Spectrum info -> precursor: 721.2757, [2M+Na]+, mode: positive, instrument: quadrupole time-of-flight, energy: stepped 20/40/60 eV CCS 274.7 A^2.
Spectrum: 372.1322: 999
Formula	C20H19N3O3
Fragments	372.1322 C20H19N3NaO3+
